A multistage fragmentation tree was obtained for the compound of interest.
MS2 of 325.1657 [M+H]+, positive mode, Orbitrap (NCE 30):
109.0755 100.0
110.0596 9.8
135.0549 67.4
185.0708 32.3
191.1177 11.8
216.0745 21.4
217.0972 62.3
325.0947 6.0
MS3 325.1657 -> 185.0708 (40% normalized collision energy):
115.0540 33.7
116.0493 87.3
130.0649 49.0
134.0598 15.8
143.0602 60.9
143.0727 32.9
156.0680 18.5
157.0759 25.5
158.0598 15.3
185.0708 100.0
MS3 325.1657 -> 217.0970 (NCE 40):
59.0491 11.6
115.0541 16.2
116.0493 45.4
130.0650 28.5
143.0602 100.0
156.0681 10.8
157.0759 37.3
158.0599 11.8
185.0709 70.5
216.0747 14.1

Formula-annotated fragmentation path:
C18H21N4O2+ -(C7H12N2O)-> C11H9N2O+
C18H21N4O2+ -(C6H8N2)-> C12H13N2O2+
Question: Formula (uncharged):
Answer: C18H20N4O2
Question: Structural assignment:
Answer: COCCn1cc(NC(=O)NCc2ccccn2)c2ccccc21
